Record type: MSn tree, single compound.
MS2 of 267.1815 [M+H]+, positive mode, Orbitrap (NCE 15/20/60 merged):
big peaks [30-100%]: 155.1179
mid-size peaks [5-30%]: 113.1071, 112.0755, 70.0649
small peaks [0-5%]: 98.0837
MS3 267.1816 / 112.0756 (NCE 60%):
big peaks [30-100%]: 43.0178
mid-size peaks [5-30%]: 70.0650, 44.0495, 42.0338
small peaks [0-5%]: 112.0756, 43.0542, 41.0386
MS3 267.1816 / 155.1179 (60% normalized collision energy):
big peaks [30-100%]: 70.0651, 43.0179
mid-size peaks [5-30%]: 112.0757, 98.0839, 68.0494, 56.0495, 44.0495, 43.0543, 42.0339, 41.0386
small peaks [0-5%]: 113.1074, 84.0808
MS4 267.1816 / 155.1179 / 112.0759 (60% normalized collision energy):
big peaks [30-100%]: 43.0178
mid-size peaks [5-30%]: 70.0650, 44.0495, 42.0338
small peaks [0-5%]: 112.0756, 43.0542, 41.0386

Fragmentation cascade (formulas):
C13H23N4O2+, minus C7H13N3O gives C6H10NO+
C13H23N4O2+, minus C5H8N2O gives C8H15N2O+, minus C2H5N gives C6H10NO+
Formula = C13H22N4O2
Smiles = CC(=O)N1CCN(C(C)c2nc(C(C)C)no2)CC1
